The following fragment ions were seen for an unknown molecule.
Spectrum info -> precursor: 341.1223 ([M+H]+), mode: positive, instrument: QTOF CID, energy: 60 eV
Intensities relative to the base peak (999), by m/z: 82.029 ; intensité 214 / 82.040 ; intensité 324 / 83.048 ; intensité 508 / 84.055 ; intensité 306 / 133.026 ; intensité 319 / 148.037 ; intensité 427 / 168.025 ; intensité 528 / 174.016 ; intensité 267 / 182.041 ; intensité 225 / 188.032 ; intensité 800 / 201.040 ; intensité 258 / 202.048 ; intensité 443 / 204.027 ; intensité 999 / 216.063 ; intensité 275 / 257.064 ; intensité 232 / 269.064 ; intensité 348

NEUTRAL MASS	340.1147
FORMULA	C15H15F3N4O2
GROUPS	amide; benzene ring; trifluoromethyl
SMILES	Cn1nncc1C(=O)N1CC(C)(C)Oc2ccc(C(F)(F)F)cc21
